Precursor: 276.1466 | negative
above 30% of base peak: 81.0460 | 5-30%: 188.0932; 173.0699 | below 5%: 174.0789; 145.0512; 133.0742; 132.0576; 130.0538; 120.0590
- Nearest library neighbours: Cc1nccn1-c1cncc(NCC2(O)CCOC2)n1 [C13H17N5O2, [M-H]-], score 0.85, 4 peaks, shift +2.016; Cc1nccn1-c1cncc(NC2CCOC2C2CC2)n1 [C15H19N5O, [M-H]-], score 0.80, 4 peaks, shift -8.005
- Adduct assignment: [M-H]-
- Formula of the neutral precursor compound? C13H19N5O2
- Candidate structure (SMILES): C(OC)C(C)(O)CNc1ccc(-n2ccc(C)n2)nn1
- Which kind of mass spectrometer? Bruker timsTOF Pro 2
- Which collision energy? 40 eV
- CCS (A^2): 171.8
